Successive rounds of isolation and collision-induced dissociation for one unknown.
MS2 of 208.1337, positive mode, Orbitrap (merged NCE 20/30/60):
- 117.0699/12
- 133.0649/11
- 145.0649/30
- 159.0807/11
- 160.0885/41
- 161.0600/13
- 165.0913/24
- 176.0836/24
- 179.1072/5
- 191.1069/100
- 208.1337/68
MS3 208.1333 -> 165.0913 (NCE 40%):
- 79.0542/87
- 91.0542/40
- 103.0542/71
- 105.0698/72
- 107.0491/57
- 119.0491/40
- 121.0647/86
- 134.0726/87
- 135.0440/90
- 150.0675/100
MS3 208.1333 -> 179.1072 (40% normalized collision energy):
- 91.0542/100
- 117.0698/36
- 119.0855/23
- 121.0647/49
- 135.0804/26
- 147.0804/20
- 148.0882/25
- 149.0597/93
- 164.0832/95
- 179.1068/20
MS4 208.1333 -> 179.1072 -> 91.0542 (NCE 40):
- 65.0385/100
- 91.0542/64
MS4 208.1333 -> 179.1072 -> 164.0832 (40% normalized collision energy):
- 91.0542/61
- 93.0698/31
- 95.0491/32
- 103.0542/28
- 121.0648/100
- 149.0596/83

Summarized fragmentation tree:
C12H18NO2+ -(C2H5N)-> C10H13O2+
C12H18NO2+ -(CH3N)-> C11H15O2+ -(C4H8O2)-> C7H7+
C12H18NO2+ -(CH3N)-> C11H15O2+ -(CH3)-> C10H12O2+
Question: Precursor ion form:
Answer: [M+H]+
Question: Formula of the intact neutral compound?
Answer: C12H17NO2
Question: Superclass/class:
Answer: Tetrahydroisoquinolines
Question: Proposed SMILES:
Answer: COc1cc2c(cc1OC)C(C)NCC2
Question: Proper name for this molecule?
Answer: Salsolidine
Question: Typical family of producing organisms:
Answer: Fabaceae
